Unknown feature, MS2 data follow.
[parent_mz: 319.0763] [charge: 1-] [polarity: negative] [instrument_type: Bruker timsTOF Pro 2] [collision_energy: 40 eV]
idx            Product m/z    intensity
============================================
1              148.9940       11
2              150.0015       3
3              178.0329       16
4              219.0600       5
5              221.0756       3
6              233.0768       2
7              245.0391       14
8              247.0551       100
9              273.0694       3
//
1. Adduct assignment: [M-H]-
2. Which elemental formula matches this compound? C15H16N2O4S
3. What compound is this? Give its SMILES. O=C1CCSc2ccc(C(=O)N3CCCC3C(=O)O)cc2N1
